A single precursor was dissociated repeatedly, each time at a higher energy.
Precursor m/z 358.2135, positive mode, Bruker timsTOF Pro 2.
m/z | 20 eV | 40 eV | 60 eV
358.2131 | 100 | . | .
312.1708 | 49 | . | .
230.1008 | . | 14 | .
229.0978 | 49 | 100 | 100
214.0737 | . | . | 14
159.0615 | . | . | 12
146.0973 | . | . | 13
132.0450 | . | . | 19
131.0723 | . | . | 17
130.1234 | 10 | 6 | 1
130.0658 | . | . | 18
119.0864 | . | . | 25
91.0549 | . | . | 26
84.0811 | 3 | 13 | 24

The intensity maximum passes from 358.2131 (C20H28N3O3+) at low energy to 229.0978 (C13H13N2O2+) at high energy.
{"adduct": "[M+H]+", "fragments": "312.1708 C18H22N3O2+, 229.0978 C13H13N2O2+, 214.0737 C12H10N2O2+, 119.0864 C9H11+, 91.0549 C7H7+, 84.0811 C5H10N+", "formula": "C20H27N3O3", "smiles": "CCOC1CCN(C(=O)c2nn(-c3cccc(C(C)C)c3)cc2O)CC1"}
